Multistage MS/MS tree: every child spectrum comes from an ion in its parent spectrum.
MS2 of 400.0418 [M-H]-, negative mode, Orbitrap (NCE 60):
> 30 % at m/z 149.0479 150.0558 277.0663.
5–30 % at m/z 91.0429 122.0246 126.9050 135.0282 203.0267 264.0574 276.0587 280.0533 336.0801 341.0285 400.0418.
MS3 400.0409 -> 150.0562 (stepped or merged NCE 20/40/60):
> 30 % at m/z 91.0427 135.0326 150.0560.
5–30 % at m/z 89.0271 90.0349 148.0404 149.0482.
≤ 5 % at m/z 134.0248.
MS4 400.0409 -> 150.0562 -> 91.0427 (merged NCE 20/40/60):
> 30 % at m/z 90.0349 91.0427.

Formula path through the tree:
C20H15ClNO4S- -(C12H7ClO2S)-> C8H8NO2- -(C2H3O2)-> C6H5N-
1. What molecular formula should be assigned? C20H16ClNO4S
2. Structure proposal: COC(=O)c1ccc(NS(=O)(=O)c2ccc(-c3ccc(Cl)cc3)cc2)cc1
